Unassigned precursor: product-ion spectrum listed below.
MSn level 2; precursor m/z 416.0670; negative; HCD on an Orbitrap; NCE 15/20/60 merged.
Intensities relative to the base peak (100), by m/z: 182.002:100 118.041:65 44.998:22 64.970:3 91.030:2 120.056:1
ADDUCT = [M+HCOO]-
FORMULA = C16H13N5O4S
NAME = N-(CYANOMETHYL)-N-(2,3-DIHYDRO-1,4-BENZODIOXIN-6-YL)-[1,2,4]TRIAZOLO[4,3-A]PYRIDINE-6-SULFONAMIDE
SMILES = c1nnc2ccc(S(=O)(=O)N(CC#N)c3ccc4c(c3)OCCO4)cn12
